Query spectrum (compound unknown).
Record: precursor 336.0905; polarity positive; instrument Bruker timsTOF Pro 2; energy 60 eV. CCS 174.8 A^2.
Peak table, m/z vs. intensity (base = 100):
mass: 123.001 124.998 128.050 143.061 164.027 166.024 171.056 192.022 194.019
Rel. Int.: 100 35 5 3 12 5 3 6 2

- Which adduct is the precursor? [M+H]+
- What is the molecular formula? C19H14ClN3O
- What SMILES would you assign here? C(=O)(Nc1cccc2cccnc12)c1c(Cl)c2ccccc2n1C
